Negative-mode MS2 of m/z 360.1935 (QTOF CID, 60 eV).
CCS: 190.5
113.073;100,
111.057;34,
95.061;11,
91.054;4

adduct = [M+HCOO]-
formula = C18H25N3O2
fragments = 113.073 C5H9N2O-, 111.057 C5H7N2O-, 95.061 C5H7N2-
smiles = O=C(CNC(=O)NCC1(Cc2ccccc2)CCC1)NC1CC1
